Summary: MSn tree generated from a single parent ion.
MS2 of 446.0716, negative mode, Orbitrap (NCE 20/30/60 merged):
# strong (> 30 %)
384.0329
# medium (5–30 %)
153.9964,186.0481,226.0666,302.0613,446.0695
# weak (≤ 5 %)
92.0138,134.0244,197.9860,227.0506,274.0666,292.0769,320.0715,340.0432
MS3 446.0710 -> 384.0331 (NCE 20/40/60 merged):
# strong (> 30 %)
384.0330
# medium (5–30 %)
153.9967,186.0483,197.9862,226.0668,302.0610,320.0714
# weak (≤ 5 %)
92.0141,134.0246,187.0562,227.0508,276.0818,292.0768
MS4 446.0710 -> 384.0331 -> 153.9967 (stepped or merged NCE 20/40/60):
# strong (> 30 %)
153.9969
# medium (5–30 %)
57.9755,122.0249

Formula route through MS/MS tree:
C21H17FNO7S- -(C2H6O2)-> C19H11FNO5S- -(C13H7FO3)-> C6H4NO2S-
1. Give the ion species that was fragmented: [M-H]-
2. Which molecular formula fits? C21H18FNO7S
3. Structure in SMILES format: O=C(OCCO)c1ccc(NS(=O)(=O)c2cccc(-c3cc(F)ccc3O)c2)cc1O
